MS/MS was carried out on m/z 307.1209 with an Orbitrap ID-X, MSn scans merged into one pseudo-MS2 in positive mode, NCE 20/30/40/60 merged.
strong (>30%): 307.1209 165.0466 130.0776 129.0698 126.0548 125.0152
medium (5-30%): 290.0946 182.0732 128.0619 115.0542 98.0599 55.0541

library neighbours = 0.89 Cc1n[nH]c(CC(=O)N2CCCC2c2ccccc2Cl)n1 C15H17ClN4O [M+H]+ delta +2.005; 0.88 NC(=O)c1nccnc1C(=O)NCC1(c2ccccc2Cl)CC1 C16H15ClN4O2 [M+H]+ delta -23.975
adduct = [M+H]+
formula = C16H19ClN2O2
precursor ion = C16H20ClN2O2+
fragments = 165.0466 C10H10Cl+; 130.0776 C10H10+; 129.0698 C10H9+; 126.0548 C6H8NO2+; 125.0152 C7H6Cl+
diagnostic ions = 125.0152 = chlorobenzyl
smiles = O=C1CC(C(=O)N2CCCC2c2ccc(Cl)cc2)CCN1
